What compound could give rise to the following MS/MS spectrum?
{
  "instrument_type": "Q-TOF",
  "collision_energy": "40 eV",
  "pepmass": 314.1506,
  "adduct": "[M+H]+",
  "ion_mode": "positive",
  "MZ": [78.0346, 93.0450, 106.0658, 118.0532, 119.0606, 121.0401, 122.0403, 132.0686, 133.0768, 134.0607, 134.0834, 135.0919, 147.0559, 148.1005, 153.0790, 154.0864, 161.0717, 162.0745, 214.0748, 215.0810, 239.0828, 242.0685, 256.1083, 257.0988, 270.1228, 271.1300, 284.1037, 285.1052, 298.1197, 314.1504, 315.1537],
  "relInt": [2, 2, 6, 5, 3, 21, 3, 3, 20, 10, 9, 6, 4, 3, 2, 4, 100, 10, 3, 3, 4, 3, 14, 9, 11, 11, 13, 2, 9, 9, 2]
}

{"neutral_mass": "313.1426", "precursor_ion": "C17H20N3O3+", "fragments": "161.0717 C9H9N2O+, 133.0768 C8H9N2+, 121.0401 C6H5N2O+", "formula": "C17H19N3O3", "rdbe": "10", "groups": "amide; methoxy; aniline nitrogen; benzene ring; pyridine", "smiles": "COc1cc(NC(=O)c2ccc(NC3CC3)nc2)cc(OC)c1", "name": "6-(cyclopropylamino)-N-(3,5-dimethoxyphenyl)pyridine-3-carboxamide"}
